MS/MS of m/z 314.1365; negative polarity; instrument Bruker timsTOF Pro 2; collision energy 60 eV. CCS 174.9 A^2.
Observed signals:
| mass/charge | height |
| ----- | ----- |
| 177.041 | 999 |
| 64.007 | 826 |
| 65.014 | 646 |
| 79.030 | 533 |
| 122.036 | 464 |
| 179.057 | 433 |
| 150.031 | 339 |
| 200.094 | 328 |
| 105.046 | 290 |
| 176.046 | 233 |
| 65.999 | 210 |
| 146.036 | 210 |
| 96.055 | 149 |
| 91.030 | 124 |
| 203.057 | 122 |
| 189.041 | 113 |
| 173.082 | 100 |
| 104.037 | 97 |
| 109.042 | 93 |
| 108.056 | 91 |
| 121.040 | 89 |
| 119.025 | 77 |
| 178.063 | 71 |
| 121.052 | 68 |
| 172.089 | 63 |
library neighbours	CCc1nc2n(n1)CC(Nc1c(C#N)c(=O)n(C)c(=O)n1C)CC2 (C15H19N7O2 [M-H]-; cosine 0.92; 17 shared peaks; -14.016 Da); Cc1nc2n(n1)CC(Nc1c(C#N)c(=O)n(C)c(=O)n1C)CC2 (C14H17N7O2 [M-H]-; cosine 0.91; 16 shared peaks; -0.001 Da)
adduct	[M-H]-
neutral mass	315.1444
candidate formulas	C19H19F2NO (+1.0 ppm), C14H17N7O2 (-1.9 ppm), C15H26NO2PS (+5.0 ppm), C11H18FN7O3 (-5.5 ppm); 34 CHNOPSFCl formulas within 10 ppm
formula	C14H17N7O2
fragments	177.041 C7H5N4O2-, 65.014 C3HN2-, 64.007 C3N2-
smiles	Cc1nnc2n1CC(Nc1c(C#N)c(=O)n(C)c(=O)n1C)CC2
